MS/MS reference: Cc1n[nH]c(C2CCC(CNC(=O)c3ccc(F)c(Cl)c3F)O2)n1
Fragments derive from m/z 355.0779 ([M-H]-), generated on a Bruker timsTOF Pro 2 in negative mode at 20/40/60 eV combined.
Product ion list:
# S (above 30% of base peak)
122.072 / 146.982 / 207.089 / 335.071 / 355.077
# M (5-30%)
211.992
# W (below 5%)
231.998
CCS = 186.3
